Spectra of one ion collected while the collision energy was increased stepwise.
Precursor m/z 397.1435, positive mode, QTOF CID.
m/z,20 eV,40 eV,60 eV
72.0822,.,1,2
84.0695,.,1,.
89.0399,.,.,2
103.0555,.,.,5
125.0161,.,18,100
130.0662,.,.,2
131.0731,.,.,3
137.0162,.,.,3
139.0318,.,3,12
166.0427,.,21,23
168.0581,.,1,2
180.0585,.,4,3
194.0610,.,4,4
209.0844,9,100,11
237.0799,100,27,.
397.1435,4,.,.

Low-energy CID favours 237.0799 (C12H14ClN2O+), whereas high-energy CID favours 125.0161 (C7H6Cl+).
{"adduct": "[M+H]+", "fragments": "237.0799 C12H14ClN2O+, 209.0844 C11H14ClN2+, 166.0427 C9H9ClN+, 139.0318 C8H8Cl+, 125.0161 C7H6Cl+", "formula": "C21H21ClN4O2", "smiles": "O=C1CN(CCc2nc3ccccc3c(=O)[nH]2)CCN1Cc1ccc(Cl)cc1"}
